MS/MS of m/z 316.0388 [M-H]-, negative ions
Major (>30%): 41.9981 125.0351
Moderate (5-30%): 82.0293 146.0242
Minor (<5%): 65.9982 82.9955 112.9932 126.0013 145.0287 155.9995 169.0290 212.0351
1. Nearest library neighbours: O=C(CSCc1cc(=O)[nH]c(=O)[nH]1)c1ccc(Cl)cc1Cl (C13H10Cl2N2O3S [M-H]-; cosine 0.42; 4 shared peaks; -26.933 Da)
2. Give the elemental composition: C14H11N3O4S
3. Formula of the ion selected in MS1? C14H10N3O4S-
4. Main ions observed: 125.0351 C5H5N2O2-, 41.9981 CNO-
5. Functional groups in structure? imide, thioether, benzene ring, pyrimidine
6. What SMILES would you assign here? c1(=O)[nH]c(CSCN2C(=O)c3ccccc3C2=O)cc(=O)[nH]1
7. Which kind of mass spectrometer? Orbitrap ID-X
8. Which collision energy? NCE 60
